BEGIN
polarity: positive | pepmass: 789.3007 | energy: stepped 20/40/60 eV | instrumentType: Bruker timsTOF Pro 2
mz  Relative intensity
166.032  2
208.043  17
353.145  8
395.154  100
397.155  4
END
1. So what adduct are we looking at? [2M+H]+
2. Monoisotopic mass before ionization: 394.1463
3. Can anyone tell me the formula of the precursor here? C42H45N8O4S2+
4. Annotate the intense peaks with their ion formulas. 353.145 C19H21N4OS+
5. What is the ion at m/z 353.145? C19H21N4OS+
6. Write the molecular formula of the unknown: C21H22N4O2S
7. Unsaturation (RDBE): 13
8. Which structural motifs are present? amide, thioether, benzene ring, pyrazole
9. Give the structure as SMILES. CSc1cc(C(=O)Nc2cc(-c3ccccc3C)nn2C)ccc1NC(C)=O
